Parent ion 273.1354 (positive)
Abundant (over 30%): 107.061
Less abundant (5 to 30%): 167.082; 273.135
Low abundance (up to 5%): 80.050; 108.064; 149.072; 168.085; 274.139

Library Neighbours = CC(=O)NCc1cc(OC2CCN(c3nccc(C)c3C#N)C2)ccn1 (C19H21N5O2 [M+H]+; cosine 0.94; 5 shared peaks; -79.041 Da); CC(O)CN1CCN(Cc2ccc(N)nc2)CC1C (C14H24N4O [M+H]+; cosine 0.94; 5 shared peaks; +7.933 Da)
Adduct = [M+H]+
Candidate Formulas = C9H19F3N4S (-0.5 ppm), C14H16N4O2 (+2.9 ppm), C6H21ClN8S (-6.3 ppm); 19 CHNOPSFCl formulas within 10 ppm
Formula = C14H16N4O2
Rdbe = 9
Smiles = Cn1cc(C2CC2C(=O)Nc2ncccc2CO)cn1
Instrument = Bruker timsTOF Pro 2
Collision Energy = 20 eV
Ccs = 172.4
